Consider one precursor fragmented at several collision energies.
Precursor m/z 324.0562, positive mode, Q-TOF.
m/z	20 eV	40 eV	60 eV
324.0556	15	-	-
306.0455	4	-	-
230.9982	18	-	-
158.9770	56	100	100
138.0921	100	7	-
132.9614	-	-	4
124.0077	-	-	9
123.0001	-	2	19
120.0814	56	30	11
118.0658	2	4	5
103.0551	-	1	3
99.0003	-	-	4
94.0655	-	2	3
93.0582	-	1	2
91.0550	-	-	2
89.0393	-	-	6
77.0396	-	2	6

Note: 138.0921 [C8H12NO+] is the top peak at low CE, replaced by 158.9770 [C7H5Cl2+] once the energy is high.
Adduct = [M+H]+
Formula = C16H15Cl2NO2
Smiles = O=C(Cc1c(Cl)cccc1Cl)N(CCO)c1ccccc1
